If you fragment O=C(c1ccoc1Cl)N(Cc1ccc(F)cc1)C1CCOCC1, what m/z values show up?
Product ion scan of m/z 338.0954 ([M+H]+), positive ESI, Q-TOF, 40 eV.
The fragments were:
medium (5-30%): 83.030	128.974
tall (30-100%): 109.045 [C7H6F+]
CCS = 172.2
